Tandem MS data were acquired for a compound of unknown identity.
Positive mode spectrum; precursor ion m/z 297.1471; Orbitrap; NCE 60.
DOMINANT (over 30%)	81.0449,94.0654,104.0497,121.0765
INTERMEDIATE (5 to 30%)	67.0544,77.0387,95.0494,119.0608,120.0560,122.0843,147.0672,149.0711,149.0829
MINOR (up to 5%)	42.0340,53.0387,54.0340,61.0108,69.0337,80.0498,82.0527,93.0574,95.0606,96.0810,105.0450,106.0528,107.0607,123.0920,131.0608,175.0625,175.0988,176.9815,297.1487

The [M+H]+ assignment implies a neutral mass of 297.1471 - 1.0073 = 296.1398 Da.
Tolerance 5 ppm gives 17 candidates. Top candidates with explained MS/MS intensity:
C12H17FN6O2 +0.4 ppm, 98%
C13H21N4O2P -1.3 ppm, 98%
C14H21ClN4O -1.9 ppm, 98%
C9H18F2N6O3 -3.4 ppm, 42%
C15H16N6O +4.3 ppm, 98%
Tie-break: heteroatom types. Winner C15H16N6O (+4.3 ppm, RDBE 11); runner-up C12H17FN6O2 needs more element kinds.
Formulas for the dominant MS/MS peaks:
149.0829 C7H9N4+, loss of C8H8N2O
147.0672 C7H7N4+, loss of C8H10N2O
121.0765 C7H9N2+, loss of C8H8N4O
119.0608 C7H7N2+, loss of C8H10N4O
104.0497 C7H6N+, loss of C8H11N5O
94.0654 C6H8N+, loss of C9H9N5O
81.0449 C4H5N2+, loss of C11H12N4O
Result: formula C15H16N6O, SMILES Cc1[nH]nc2ncc(NC(=O)C3CCn4cncc4C3)cc12
